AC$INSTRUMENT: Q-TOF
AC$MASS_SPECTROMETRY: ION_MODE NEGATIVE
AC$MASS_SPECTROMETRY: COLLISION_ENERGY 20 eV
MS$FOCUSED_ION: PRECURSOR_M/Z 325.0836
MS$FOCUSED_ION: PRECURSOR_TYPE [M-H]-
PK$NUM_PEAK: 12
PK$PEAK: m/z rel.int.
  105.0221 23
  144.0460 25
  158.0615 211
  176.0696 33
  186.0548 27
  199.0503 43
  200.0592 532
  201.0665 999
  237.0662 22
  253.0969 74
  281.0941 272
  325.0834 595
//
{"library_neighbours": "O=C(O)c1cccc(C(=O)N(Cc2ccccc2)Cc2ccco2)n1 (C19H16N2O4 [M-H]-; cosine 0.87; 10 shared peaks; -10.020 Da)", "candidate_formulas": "C17H14N2O5 (+1.9 ppm), C20H19ClS (+3.9 ppm), C17H14F4O2 (-6.5 ppm), C20H16F2S (-9.8 ppm), C12H18Cl2F2N4 (+9.9 ppm); 78 CHNOPSFCl formulas within 10 ppm", "formula": "C17H14N2O5", "fragments": "281.0941 C16H13N2O3-; 253.0969 C15H13N2O2-; 201.0665 C11H9N2O2-; 200.0592 C11H8N2O2-; 199.0503 C11H7N2O2-; 158.0615 C10H8NO-", "smiles": "n1c(C(=O)O)cccc1C(=O)N(Cc1ccco1)Cc1ccco1", "name": "6-{bis[(furan-2-yl)methyl]carbamoyl}pyridine-2-carboxylic acid"}
